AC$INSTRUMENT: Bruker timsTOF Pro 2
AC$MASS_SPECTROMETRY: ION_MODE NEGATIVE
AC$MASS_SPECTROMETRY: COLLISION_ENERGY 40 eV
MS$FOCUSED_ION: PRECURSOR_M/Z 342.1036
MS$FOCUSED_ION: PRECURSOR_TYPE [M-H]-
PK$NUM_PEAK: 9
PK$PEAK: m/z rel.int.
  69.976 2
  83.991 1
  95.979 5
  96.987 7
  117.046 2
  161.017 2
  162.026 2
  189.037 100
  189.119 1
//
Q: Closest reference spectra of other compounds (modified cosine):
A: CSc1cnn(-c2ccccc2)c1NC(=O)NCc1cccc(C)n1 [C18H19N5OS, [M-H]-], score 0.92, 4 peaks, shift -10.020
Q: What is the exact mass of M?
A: 343.1103
Q: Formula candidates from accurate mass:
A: C16H23ClNO3P (+1.4 ppm), C16H17N5O2S (+1.7 ppm), C11H21NO11 (-1.7 ppm), C17H18N3O3P (+6.7 ppm), C12H19F2NO8 (+8.8 ppm); 71 CHNOPSFCl formulas within 10 ppm
Q: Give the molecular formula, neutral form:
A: C16H17N5O2S
Q: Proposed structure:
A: CSc1cnn(-c2ccccc2)c1NC(=O)NCc1ncoc1C
